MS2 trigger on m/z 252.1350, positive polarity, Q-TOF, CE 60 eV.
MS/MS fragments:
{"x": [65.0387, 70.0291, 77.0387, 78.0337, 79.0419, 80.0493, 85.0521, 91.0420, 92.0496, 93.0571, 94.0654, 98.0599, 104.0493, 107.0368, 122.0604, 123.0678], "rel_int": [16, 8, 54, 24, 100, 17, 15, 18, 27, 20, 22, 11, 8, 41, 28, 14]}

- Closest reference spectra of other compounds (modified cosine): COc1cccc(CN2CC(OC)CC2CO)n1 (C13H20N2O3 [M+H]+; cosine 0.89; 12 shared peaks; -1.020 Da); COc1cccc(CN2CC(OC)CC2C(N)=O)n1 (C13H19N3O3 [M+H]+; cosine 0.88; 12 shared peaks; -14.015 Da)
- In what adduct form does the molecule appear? [M+H]+
- What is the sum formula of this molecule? C12H17N3O3
- What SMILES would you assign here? COc1cccc(CN2CCOC(C(N)=O)C2)n1
